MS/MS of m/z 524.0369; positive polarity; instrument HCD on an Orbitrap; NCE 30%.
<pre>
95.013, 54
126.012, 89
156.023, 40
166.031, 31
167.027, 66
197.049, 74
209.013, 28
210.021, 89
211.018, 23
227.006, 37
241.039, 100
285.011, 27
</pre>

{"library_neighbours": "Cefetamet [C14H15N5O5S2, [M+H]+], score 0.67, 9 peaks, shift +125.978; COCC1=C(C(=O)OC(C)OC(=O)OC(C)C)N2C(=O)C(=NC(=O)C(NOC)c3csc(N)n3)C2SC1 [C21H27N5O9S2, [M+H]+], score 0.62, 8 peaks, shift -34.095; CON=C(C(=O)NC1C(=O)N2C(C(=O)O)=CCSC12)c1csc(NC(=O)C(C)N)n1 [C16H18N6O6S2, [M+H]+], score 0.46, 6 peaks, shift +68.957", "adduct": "[M+H]+", "neutral_mass": "523.0290", "formula": "C19H17N5O7S3", "fragments": "241.039 C8H9N4O3S+, 197.049 C7H9N4OS+, 167.027 C7H7N2OS+, 126.012 C4H4N3S+, 95.013 C5H3O2+", "class": "Lactams / Beta lactams", "name": "Ceftiofur", "smiles": "CON=C(C(=O)NC1C(=O)N2C(C(=O)O)=C(CSC(=O)c3ccco3)CSC12)c1csc(N)n1"}
